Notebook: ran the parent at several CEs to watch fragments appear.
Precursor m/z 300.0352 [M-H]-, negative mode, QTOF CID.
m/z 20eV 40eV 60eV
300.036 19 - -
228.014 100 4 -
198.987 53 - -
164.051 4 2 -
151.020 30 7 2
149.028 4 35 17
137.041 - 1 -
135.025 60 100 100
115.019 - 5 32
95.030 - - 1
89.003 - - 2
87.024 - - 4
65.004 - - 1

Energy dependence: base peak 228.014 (C9H7FNO3S-) at low CE -> 135.025 (C8H4FO-) at high CE.
Which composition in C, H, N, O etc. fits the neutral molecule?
C12H12FNO5S
Please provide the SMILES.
CC(C(=O)O)N(C)S(=O)(=O)c1cc2cc(F)ccc2o1
